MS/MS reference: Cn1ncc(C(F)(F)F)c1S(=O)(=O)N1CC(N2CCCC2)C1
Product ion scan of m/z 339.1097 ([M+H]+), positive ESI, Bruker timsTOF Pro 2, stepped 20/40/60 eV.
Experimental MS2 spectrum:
large: 339.110 / 319.104 / 110.097 / 84.081
medium: 212.995 / 222.015 / 96.081 / 97.089 / 98.097 / 177.013
small: 195.004 / 139.054 / 163.048 / 125.108 / 170.002 / 108.006
CCS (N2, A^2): 166.4
